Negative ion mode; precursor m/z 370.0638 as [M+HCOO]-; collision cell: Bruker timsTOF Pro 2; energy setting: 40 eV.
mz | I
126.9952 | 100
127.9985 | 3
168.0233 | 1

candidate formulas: C14H16ClN3O2S (+1.3 ppm), C14H10F3N3O3 (-5.6 ppm), C6H15Cl2F2N7O2 (+7.3 ppm), C12H15ClF3N3S (+8.8 ppm), C9H14ClF2N7S (-9.8 ppm); 80 CHNOPSFCl formulas within 10 ppm
formula: C14H16ClN3O2S
groups: urea, benzene ring, thiazole, aryl chloride
smiles: Cc1ncsc1CNC(=O)NCCOc1ccc(Cl)cc1
